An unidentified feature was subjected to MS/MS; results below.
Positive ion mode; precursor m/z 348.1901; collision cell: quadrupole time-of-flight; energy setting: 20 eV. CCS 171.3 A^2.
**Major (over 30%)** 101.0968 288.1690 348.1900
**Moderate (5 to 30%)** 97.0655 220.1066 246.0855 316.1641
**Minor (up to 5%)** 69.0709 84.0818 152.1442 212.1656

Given [M+H]+, one obtains M = 348.1901 - 1.0073 = 347.1828 Da.
Formula: C16H24F3N3O2, +2.2 ppm, RDBE 5 (one of 37 candidates at 10 ppm).
Main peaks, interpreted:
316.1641 C15H21F3N3O+, loss of methanol (CH4O)
288.1690 C14H21F3N3+, loss of C2H4O2
246.0855 C10H11F3N3O+, loss of C6H14O
220.1066 C9H13F3N3+, loss of C7H12O2
152.1442 C10H18N+, loss of C6H7F3N2O2
101.0968 C6H13O+, loss of C10H12F3N3O
97.0655 C6H9O+, loss of C10H16F3N3O
69.0709 C5H9+, loss of C11H16F3N3O2
Annotated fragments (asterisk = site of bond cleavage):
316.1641 *C(C(=O)N1CCCC(n2ccc(C(F)(F)F)n2)C1)C(C)CC
246.0855 *C(=O)N1CCCC(n2ccc(C(F)(F)F)n2)C1
220.1066 *N1CCCC(n2ccc(C(F)(F)F)n2)C1
101.0968 *C(OC)C(C)CC
The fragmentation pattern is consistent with COC(C(=O)N1CCCC(n2ccc(C(F)(F)F)n2)C1)C(C)CC, formula C16H24F3N3O2.
Positional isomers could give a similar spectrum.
